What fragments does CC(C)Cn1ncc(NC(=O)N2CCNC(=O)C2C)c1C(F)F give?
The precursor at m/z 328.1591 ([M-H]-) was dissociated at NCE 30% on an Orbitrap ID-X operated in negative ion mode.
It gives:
medium, 5–30 %: 111.056 [C5H7N2O-]	113.071 [C5H9N2O-]	176.120	232.121 [C11H14N5O-]	245.141 [C13H17N4O-]	260.151 [C13H18N5O-]	328.158 [C14H20F2N5O2-]. large, > 30 %: 41.998 [CNO-]	288.147 [C14H18N5O2-].
